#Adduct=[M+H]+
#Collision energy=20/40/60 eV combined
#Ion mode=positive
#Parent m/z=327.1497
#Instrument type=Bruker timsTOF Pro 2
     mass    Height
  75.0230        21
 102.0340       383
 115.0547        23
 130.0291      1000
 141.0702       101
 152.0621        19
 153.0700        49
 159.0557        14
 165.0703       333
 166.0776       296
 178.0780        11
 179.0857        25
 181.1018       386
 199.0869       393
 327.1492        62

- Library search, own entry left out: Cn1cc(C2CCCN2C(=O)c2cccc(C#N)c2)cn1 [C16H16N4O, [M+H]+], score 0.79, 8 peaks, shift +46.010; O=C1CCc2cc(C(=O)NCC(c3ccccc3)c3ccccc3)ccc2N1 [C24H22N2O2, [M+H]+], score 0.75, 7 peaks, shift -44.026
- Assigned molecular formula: C22H18N2O
- Determine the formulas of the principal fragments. 199.0869 C12H11N2O+, 181.1018 C14H13+, 165.0703 C13H9+, 130.0291 C8H4NO+, 102.0340 C7H4N+
- Which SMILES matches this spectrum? c1ccc(C#N)cc1C(=O)N1CCCC1c1cccc2ccccc12
- Known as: 3-[2-(naphthalen-1-yl)pyrrolidine-1-carbonyl]benzonitrile
